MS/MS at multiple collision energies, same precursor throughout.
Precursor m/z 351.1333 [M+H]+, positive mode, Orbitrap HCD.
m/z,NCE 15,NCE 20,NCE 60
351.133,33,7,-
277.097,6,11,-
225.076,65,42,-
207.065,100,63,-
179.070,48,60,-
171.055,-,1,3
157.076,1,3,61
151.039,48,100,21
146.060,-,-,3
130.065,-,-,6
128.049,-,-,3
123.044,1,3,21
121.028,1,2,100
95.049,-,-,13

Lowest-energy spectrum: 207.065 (C11H11O4+) on top. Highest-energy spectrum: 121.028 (C7H5O2+) on top.
Q: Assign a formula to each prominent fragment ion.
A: 277.097 C17H13N2O2+, 207.065 C11H11O4+, 179.070 C10H11O3+, 157.076 C10H9N2+, 151.039 C8H7O3+, 123.044 C7H7O2+, 121.028 C7H5O2+, 95.049 C6H7O+
Q: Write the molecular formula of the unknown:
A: C20H18N2O4
Q: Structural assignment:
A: n1(-c2ccccc2)cc(C(=O)c2ccccc2OCC(=O)OCC)cn1
